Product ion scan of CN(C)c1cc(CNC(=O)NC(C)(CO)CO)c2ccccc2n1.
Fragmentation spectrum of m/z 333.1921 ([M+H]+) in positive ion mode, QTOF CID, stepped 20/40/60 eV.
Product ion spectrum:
mass/charge	Intensity
184.0639	8
185.0808	10
186.1160	10
213.0901	5
228.1141	100
333.1925	53
CCS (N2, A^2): 181.7
